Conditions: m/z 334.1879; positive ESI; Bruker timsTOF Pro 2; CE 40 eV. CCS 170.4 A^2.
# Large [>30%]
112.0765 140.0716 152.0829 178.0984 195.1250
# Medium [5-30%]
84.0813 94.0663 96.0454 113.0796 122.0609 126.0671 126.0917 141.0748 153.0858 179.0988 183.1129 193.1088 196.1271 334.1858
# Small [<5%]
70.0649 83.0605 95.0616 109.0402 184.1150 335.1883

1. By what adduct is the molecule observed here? [M+H]+
2. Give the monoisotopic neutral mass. 333.1801
3. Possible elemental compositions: C16H23N5O3 (+1.6 ppm), C13H24FN5O4 (-1.8 ppm), C10H24N9O2P (+4.7 ppm), C14H22F3N5O (+8.9 ppm), C13H24F5N3O (-10.0 ppm); 23 CHNOPSFCl formulas within 10 ppm
4. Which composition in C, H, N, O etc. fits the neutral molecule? C16H23N5O3
5. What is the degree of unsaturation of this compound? 8
6. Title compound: 4-[4-(4-methoxypyrimidin-2-yl)piperazine-1-carbonyl]-1-methylpiperidin-2-one
7. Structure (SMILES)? COc1ccnc(N2CCN(C(=O)C3CCN(C)C(=O)C3)CC2)n1
